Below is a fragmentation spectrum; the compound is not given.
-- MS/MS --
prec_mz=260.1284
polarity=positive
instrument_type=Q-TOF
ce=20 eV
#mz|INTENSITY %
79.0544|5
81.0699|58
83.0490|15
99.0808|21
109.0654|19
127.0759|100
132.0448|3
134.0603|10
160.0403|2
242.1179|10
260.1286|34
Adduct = [M+H]+
Neutral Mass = 259.1208
Precursor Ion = C15H18NO3+
Fragments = 242.1179 C15H16NO2+, 134.0603 C8H8NO+, 127.0759 C7H11O2+, 109.0654 C7H9O+, 99.0808 C6H11O+, 83.0490 C5H7O+, 81.0699 C6H9+, 79.0544 C6H7+
Neutral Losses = H2O (water) to 242.1179
Formula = C15H17NO3
Rdbe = 8
Groups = amide; benzene ring; furan
Smiles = C1CCC(C(=O)Nc2ccc3ccoc3c2)CCO1
